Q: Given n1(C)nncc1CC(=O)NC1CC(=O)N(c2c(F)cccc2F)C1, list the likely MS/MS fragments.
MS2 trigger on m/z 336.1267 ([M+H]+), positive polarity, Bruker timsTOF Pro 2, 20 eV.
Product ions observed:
BIG PEAKS (above 30% of base peak): 196.057 [C10H8F2NO+] / 308.121 / 336.127 [C15H16F2N5O2+] | MID-SIZE PEAKS (5-30%): 113.072 [C5H9N2O+] / 141.078 / 266.111 | SMALL PEAKS (below 5%): 168.063 [C9H8F2N+] / 195.074 [C10H9F2N2+] / 237.084 [C12H11F2N2O+]
CCS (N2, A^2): 175.2
